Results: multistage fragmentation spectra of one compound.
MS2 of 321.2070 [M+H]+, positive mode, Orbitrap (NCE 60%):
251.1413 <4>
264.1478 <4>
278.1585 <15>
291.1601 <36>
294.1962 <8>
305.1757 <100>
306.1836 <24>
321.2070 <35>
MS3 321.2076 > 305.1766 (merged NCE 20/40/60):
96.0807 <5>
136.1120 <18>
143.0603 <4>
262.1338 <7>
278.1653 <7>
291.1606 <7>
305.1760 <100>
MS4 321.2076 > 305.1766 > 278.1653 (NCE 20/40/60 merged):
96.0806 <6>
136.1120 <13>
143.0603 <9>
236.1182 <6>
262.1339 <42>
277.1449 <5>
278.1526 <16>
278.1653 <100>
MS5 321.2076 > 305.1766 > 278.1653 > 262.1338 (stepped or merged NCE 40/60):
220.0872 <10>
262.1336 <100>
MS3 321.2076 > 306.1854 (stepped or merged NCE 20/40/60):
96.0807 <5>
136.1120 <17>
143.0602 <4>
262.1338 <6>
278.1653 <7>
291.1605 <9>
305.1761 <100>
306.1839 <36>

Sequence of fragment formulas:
C20H25N4+ -(CH4)-> C19H21N4+ -(CHN)-> C18H20N3+ -(CH4)-> C17H16N3+
C20H25N4+ -(CH3)-> C19H22N4+
Question: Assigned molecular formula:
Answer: C20H24N4
Question: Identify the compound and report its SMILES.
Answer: CC(C)(C)c1cc(N2CCCC2)n2ncc(-c3ccccc3)c2n1
